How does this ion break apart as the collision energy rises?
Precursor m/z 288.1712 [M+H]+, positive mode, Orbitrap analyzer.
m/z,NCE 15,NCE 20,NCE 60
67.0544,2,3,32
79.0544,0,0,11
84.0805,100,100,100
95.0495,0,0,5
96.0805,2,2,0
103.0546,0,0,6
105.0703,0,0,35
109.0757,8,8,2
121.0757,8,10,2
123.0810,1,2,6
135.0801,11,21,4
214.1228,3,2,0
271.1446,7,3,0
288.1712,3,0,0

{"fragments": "135.0801 C9H11O+; 105.0703 C8H9+; 84.0805 C5H10N+; 79.0544 C6H7+; 67.0544 C5H7+", "formula": "C16H21N3O2", "smiles": "Cc1ccc(C)c(OCc2nc(C3(N)CCCC3)no2)c1", "name": "1-{5-[(2,5-dimethylphenoxy)methyl]-1,2,4-oxadiazol-3-yl}cyclopentan-1-amine"}
